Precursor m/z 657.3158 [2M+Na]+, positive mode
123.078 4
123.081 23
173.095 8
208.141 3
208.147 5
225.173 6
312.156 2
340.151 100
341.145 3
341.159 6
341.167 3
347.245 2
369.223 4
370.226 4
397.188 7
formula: C18H23NO4
precursor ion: C36H46N2NaO8+
smiles: CC1(C(=O)O)CN(C(=O)c2cccc3c2CCCCC3)CCO1
instrument: Bruker timsTOF Pro 2
collision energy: 60 eV
ccs: 251.9
